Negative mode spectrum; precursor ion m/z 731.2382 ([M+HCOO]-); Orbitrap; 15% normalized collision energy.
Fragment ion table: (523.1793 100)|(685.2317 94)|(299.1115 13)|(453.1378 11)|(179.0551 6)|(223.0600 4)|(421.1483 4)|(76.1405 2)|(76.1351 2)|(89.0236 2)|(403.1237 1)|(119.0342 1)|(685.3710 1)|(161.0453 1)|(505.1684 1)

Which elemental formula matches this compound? C31H42O17. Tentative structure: CC=C1C(OC2OC(CO)C(O)C(O)C2O)OC=C(C(=O)OC)C1CC(=O)OCC1OC(OCCc2ccc(O)cc2)C(O)C(O)C1O. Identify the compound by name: Nuezhenide. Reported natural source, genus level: Ligustrum.
